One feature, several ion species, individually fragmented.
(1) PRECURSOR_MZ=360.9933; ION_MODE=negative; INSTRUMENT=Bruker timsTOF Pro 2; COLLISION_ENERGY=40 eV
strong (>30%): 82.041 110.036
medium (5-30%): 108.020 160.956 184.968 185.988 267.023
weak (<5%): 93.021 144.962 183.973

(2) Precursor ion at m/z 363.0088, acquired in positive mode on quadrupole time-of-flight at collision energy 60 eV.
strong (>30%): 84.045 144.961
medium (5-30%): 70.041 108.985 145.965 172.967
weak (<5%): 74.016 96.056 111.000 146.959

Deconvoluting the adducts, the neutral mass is 362.0006 from 360.9933 as [M-H]-; 362.0015 from 363.0088 as [M+H]+.
Top-ranked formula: C12H12Cl2N4O3S. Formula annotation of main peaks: from the [M-H]- precursor, 144.962 C6H3Cl2-, 110.036 C4H4N3O-, 108.020 C4H2N3O-, 82.041 C3H4N3-. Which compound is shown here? 4-(3,5-dichlorobenzenesulfonyl)-3-(1H-1,2,4-triazol-3-yl)morpholine. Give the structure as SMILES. O=S(=O)(c1cc(Cl)cc(Cl)c1)N1CCOCC1c1nc[nH]n1.
